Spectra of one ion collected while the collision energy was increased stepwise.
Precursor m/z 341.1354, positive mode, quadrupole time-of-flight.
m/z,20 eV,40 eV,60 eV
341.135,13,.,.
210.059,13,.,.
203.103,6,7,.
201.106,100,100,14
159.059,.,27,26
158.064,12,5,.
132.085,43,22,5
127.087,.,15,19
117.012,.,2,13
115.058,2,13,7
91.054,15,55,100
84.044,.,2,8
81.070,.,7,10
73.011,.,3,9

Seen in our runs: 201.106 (C9H17N2OS+) tops the low-energy scan, 91.054 (C7H7+) tops the high-energy scan.
Which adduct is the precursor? [M+H]+. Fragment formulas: 210.059 C10H12NO2S+; 201.106 C9H17N2OS+; 159.059 C6H11N2OS+; 158.064 C7H12NOS+; 132.085 C6H14NS+; 127.087 C6H11N2O+; 117.012 C3H5N2OS+; 115.058 C6H11S+. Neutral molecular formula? C16H24N2O2S2. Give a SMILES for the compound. C(=O)(NCCS(=O)Cc1ccccc1)N1CC(C)SC(C)C1.
